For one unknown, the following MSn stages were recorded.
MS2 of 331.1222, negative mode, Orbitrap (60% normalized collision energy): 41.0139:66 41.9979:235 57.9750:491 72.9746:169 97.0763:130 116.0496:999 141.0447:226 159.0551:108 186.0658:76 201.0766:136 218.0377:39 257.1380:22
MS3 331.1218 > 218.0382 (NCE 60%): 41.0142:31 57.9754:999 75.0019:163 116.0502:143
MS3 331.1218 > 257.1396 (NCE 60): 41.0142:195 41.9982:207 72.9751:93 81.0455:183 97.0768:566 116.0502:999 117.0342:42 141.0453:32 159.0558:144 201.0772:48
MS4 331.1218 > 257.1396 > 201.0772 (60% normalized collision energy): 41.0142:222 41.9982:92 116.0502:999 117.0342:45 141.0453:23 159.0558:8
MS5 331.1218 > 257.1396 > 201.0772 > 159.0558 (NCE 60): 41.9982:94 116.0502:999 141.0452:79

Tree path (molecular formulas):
C16H19N4O2S- -(C6H11NO)-> C10H8N3OS-
Adduct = [M-H]-
Formula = C16H20N4O2S
Smiles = CC(C)(C)NC(=O)CSc1nc(=O)c(-c2ccccc2)c(N)[nH]1
